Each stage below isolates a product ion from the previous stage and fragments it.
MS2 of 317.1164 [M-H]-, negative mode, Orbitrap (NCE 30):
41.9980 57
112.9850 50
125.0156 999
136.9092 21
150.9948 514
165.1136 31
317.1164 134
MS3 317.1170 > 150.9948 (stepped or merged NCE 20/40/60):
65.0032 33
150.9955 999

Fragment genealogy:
C16H18ClN4O- -(C8H14N4)-> C8H4ClO-
Identify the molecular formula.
C16H19ClN4O
Give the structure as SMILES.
CCn1nc(C)c(C=NNC(=O)Cc2ccc(Cl)cc2)c1C
